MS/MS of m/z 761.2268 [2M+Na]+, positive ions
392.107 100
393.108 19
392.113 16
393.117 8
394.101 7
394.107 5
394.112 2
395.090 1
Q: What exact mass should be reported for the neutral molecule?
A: 369.1181
Q: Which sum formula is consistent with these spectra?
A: C16H23N3O3S2
Q: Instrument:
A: Bruker timsTOF Pro 2
Q: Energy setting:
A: 40 eV
Q: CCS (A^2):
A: 261.2
